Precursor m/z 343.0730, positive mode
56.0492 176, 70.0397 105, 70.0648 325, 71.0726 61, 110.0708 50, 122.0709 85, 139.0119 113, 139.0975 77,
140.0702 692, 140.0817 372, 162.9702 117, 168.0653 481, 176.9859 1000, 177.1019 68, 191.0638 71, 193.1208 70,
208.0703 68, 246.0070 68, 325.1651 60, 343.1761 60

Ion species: [M+Na]+
Neutral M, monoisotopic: 320.0831
Q: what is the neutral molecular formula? C15H16N2O4S
Q: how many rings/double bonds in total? 9
Candidate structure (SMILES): O=S1(=O)CCCN1c1ccc(C)c(NC(=O)c2ccco2)c1
Instrument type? Orbitrap ID-X
CE: 45% (normalized)
